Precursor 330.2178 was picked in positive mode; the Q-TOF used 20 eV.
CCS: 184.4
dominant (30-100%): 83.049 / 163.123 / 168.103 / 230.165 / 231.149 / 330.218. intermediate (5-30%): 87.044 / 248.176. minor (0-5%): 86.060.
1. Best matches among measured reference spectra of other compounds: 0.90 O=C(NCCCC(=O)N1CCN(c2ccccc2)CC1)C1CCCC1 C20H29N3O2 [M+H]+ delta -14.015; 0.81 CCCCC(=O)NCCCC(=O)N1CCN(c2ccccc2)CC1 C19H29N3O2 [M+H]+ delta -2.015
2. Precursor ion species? [M+H]+
3. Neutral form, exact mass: 329.2103
4. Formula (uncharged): C19H27N3O2
5. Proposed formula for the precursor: C19H28N3O2+
6. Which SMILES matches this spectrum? CC1CC1C(=O)NCCCC(=O)N1CCN(c2ccccc2)CC1
